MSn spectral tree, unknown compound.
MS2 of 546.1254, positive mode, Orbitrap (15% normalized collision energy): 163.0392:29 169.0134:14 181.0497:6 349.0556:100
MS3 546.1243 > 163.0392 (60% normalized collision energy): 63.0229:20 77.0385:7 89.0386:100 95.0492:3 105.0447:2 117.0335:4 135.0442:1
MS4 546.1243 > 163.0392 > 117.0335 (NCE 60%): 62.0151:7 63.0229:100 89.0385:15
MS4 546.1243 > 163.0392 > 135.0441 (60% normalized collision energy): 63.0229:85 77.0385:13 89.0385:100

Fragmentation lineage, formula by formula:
C25H24NO13+ -(C16H17NO10)-> C9H7O3+ -(CH2O2)-> C8H5O+
C25H24NO13+ -(C16H17NO10)-> C9H7O3+ -(CO)-> C8H7O2+
How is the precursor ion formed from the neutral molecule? [M+NH4]+. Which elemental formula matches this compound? C25H20O13. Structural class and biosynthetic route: Shikimates and Phenylpropanoids > Phenylpropanoids (C6-C3). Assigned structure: O=C(C=Cc1ccc(O)c(O)c1)OC1C=C(C(=O)O)OC(C(=O)O)C1OC(=O)C=Cc1ccc(O)c(O)c1. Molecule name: (2S,3R,4R)-3,4-bis[[(E)-3-(3,4-dihydroxyphenyl)prop-2-enoyl]oxy]-3,4-dihydro-2H-pyran-2,6-dicarboxylic acid.
